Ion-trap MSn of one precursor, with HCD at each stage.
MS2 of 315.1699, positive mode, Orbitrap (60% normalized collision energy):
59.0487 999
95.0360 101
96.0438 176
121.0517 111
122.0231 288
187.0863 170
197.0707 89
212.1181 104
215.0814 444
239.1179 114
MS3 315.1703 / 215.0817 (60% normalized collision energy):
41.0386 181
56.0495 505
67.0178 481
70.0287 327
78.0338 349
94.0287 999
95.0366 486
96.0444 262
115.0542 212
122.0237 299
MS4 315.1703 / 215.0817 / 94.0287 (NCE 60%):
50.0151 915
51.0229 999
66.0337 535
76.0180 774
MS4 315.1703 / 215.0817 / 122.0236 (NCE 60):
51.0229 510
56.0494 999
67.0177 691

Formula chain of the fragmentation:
C18H23N2O3+, minus C6H12O gives C12H11N2O2+, minus C7H7NO gives C5H4NO+
C18H23N2O3+, minus C6H12O gives C12H11N2O2+, minus C6H7N gives C6H4NO2+
{"adduct": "[M+H]+", "formula": "C18H22N2O3", "name": "N-(2-isopropylphenyl)-2-(2-methoxyethoxy)isonicotinamide", "smiles": "COCCOc1cc(C(=O)Nc2ccccc2C(C)C)ccn1"}
